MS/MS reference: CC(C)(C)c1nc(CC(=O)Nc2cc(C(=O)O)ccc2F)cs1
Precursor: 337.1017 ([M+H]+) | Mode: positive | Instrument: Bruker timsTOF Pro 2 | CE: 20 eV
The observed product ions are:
337.102 <100.0> = C16H18FN2O3S+
154.069 <79.3>
138.035 <20.3> = C7H5FNO+
182.064 <10.1> = C9H12NOS+
168.114 <3.6>
156.065 <3.5>
319.092 <2.5> = C16H16FN2O2S+
Ion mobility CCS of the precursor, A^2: 182.4
